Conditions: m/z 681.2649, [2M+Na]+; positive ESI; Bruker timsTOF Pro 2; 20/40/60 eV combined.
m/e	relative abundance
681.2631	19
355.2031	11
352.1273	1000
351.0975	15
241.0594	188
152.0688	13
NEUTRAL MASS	329.1376
FORMULA	C17H19N3O4
GROUPS	carboxylic acid; amide; benzene ring; piperidine
SMILES	Cn1nc(CC(=O)N2CCCCC2C(=O)O)c2ccccc2c1=O
NAME	1-[2-(3-methyl-4-oxo-3,4-dihydrophthalazin-1-yl)acetyl]piperidine-2-carboxylic acid
